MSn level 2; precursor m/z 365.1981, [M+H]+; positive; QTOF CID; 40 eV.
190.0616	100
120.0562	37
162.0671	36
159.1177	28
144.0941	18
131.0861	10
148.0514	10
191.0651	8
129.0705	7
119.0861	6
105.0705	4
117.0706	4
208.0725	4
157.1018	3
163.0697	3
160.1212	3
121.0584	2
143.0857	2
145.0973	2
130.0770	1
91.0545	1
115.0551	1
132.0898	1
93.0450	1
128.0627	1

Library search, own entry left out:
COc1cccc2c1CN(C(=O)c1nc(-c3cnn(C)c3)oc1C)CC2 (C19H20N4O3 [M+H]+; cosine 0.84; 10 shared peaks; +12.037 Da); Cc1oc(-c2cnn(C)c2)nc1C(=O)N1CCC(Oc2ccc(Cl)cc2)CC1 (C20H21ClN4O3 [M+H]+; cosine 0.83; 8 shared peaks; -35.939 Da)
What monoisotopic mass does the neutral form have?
364.1899
Which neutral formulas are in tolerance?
C10H27ClF2N8O2 (-1.5 ppm), C21H24N4O2 (+2.5 ppm), C17H29FO7 (+3.0 ppm), C18H28ClF3N2 (+4.2 ppm), C13H29ClN8S (-4.4 ppm); 49 CHNOPSFCl formulas within 10 ppm
Formula:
C21H24N4O2
Enter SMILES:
Cc1ccc(C)c(C2CCCN2C(=O)c2nc(-c3cnn(C)c3)oc2C)c1
